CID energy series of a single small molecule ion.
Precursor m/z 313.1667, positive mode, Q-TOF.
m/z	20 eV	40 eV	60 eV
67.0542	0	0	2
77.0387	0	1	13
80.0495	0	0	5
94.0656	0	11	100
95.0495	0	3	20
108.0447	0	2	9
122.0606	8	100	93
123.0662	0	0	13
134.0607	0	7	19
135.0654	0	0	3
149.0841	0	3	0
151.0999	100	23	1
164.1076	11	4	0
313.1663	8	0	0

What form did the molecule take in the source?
[M+H]+
Which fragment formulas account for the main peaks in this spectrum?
164.1076 C10H14NO+, 134.0607 C8H8NO+, 122.0606 C7H8NO+, 95.0495 C6H7O+, 94.0656 C6H8N+, 77.0387 C6H5+
So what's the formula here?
C17H20N4O2
2D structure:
CCOc1ccccc1N(C)Cc1cc(-c2cnn(C)c2)no1
